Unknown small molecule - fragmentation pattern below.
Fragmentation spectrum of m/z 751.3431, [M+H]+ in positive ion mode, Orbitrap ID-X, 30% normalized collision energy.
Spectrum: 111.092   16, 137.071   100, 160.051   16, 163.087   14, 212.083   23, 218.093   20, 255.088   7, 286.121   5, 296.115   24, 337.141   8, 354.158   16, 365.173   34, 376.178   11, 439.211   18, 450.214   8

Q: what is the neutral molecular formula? C37H42N12O6. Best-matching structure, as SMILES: CCn1nc(C)cc1C(=O)Nc1nc2cc(C(N)=O)ccc2n1CC=CCn1c(NC(=O)c2cc(C)nn2CC)nc2cc(C(N)=O)cc(OCCCO)c21. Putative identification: STING agonist-3.
